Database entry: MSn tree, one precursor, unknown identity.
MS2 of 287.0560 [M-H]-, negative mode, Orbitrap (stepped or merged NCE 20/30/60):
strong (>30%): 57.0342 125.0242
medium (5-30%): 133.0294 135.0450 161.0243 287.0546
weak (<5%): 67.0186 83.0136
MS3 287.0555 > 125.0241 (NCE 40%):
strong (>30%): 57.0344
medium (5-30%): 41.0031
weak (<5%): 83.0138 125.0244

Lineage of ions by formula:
C15H11O6- -(C9H6O3)-> C6H5O3-
formula	C15H12O6
class	Phenylpropanoids and polyketides > Flavonoids > Flavans
np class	Shikimates and Phenylpropanoids / Flavonoids
smiles	C1C(=O)c2c(O)cc(O)cc2OC1c1c(O)cccc1O
name	4H-1-Benzopyran-4-one, 2-(2,6-dihydroxyphenyl)-2,3-dihydro-5,7-dihydroxy-, (2S)-
